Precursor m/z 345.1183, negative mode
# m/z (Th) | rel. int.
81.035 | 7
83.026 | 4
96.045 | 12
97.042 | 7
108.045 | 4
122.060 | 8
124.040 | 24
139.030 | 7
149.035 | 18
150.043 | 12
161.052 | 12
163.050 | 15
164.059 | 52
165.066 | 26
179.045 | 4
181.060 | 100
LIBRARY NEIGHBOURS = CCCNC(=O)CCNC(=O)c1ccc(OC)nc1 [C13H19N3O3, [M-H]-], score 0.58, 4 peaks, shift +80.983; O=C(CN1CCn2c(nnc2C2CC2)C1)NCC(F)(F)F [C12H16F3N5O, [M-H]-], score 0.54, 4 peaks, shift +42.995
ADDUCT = [M-H]-
CANDIDATE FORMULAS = C14H17F3N4O3 (+0.9 ppm), C17H19FN4OS (-2.3 ppm), C17H16F2N4O2 (+4.2 ppm), C11H21F3N4O3S (-8.9 ppm); 79 CHNOPSFCl formulas within 10 ppm
FORMULA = C14H17F3N4O3
PRECURSOR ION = C14H16F3N4O3-
SMILES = Cc1noc(C2CC2)c1NC(=O)N1CC(=O)N(CCC(F)(F)F)C1
INSTRUMENT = Bruker timsTOF Pro 2
COLLISION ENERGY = 40 eV
CCS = 181.4
